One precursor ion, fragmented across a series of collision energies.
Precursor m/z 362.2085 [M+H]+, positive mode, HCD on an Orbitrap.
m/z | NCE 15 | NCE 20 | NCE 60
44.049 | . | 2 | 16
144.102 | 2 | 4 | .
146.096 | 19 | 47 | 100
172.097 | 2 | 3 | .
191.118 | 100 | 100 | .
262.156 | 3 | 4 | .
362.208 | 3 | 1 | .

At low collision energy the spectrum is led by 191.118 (C11H15N2O+); at high energy, 146.096 (C10H12N+) takes over.
{"formula": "C19H27N3O4", "class": "Organic acids and derivatives > Carboxylic acids and derivatives > Amino acids, peptides, and analogues", "name": "Semagacestat", "smiles": "C(C)(C)C(O)C(=O)NC(C)C(=O)NC1C(=O)N(C)CCc2ccccc21"}
